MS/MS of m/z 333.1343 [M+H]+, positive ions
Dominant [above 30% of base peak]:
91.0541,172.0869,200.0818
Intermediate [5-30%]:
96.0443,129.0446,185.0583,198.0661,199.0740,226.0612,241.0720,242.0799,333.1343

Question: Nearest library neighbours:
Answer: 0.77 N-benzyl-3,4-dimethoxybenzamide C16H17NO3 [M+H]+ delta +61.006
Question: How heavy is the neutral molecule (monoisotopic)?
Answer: 332.1273
Question: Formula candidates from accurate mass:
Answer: C11H26ClN2O5P (+0.7 ppm), C19H16N4O2 (-0.9 ppm), C10H22ClFN4O5 (+2.3 ppm), C15H25Cl2F3 (-4.6 ppm); 34 CHNOPSFCl formulas within 5 ppm
Question: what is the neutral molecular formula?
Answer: C19H16N4O2
Question: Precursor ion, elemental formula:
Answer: C19H17N4O2+
Question: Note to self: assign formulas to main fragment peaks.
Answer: 200.0818 C11H10N3O+, 199.0740 C11H9N3O+, 198.0661 C11H8N3O+, 172.0869 C10H10N3+, 91.0541 C7H7+
Question: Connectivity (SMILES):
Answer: Cn1c(C(=O)NCc2ccccc2)cc2c(=O)n3ccccc3nc21
Question: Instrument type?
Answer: Orbitrap ID-X
Question: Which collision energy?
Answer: 60% (normalized)
